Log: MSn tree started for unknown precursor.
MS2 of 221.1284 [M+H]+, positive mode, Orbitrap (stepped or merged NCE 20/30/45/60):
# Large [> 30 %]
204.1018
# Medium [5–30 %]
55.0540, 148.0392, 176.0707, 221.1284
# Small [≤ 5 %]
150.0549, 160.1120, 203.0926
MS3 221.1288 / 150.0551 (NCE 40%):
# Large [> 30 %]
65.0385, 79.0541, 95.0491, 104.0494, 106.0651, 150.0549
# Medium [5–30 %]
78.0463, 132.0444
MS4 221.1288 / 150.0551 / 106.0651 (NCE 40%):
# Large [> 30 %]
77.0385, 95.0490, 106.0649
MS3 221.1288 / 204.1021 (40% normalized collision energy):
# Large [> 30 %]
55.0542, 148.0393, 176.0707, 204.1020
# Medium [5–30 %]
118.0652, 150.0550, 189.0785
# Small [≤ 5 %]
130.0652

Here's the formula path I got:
C12H17N2O2+, minus C4H9N gives C8H8NO2+, minus CO2 gives C7H8N+
C12H17N2O2+, minus H3N gives C12H14NO2+
1. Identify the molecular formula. C12H16N2O2
2. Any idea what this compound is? 4-(4-aminopiperidin-1-yl)benzoic acid
3. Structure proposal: NC1CCN(c2ccc(C(=O)O)cc2)CC1
